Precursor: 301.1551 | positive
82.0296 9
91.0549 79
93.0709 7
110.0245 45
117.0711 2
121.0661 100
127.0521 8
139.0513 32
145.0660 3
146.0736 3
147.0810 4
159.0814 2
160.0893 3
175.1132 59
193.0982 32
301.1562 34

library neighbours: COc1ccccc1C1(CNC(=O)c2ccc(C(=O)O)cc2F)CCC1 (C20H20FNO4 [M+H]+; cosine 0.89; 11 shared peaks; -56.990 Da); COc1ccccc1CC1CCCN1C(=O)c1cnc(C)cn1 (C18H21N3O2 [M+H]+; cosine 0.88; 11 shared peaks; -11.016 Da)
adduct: [M+H]+
formula: C17H20N2O3
fragments: 175.1132 C12H15O+; 121.0661 C8H9O+; 91.0549 C7H7+
diagnostic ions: 91.0549 = benzyl/tropylium
groups: amide; methoxy; benzene ring; pyrrolidine
smiles: COc1ccccc1CC1CCCN1C(=O)c1cc(C)no1
instrument: Bruker timsTOF Pro 2
collision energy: 20/40/60 eV combined
ccs: 162.7
